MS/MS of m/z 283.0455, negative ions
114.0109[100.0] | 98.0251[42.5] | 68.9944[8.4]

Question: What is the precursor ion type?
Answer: [M-H]-
Question: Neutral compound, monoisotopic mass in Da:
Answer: 284.0539
Question: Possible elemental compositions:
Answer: C8H8F4N4O3 (-1.7 ppm), C16H10ClFN2 (+4.0 ppm), C10H12ClF3N2O2 (-4.1 ppm); 44 CHNOPSFCl formulas within 10 ppm
Question: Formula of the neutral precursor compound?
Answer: C10H12ClF3N2O2
Question: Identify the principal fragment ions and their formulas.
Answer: 114.0109 C5H5ClN-; 98.0251 C4H4NO2-; 68.9944 CF3-
Question: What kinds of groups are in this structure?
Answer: amide, alcohol, trifluoromethyl, aryl chloride
Question: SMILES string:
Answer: Cn1cc(Cl)cc1C(=O)NCC(C)(O)C(F)(F)F
Question: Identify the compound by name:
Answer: 4-chloro-1-methyl-N-(3,3,3-trifluoro-2-hydroxy-2-methylpropyl)-1H-pyrrole-2-carboxamide
Question: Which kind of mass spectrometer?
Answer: Bruker timsTOF Pro 2
Question: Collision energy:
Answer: 40 eV
Question: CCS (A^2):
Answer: 176.7
